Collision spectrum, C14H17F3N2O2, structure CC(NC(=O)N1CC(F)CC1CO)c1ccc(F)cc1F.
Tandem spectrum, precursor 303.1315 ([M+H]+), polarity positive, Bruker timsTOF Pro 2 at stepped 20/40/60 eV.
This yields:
ions <- data.frame(mz = c(303.132, 141.052, 121.045, 120.083, 102.072, 101.039, 100.076, 82.066, 80.050, 75.023),
  intensity = c(19, 27, 12, 100, 37, 15, 3, 15, 3, 2))
CCS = 166.2
